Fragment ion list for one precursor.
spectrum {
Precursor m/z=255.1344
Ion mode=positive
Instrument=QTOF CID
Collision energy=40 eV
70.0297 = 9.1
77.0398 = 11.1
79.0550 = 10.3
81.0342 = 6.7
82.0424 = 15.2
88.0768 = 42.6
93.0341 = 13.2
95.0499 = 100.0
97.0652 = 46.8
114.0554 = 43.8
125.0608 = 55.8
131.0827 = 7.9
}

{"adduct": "[M+H]+", "neutral_mass": "254.1267", "precursor_ion": "C12H19N2O4+", "fragments": "125.0608 C7H9O2+, 97.0652 C6H9O+, 95.0499 C6H7O+", "formula": "C12H18N2O4", "rdbe": "5", "groups": "methoxy; urea; morpholine; furan", "smiles": "COCC(NC(=O)N1CCOCC1)c1ccco1", "name": "N-[1-(furan-2-yl)-2-methoxyethyl]morpholine-4-carboxamide"}
